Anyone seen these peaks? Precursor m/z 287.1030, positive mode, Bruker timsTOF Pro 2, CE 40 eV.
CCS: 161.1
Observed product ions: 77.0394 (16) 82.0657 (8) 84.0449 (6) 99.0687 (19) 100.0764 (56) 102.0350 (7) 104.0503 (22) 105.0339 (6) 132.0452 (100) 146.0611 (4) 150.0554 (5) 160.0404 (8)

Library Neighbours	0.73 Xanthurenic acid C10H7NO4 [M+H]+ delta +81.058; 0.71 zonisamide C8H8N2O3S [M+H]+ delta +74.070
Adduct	[M+H-NH3]+
Formula	C15H17N3O4
Fragments	132.0452 C8H6NO+; 104.0503 C7H6N+; 100.0764 C5H10NO+; 99.0687 C5H9NO+; 77.0394 C6H5+
Smiles	CC1OCCN(C(=O)Cc2noc3ccccc23)C1C(N)=O
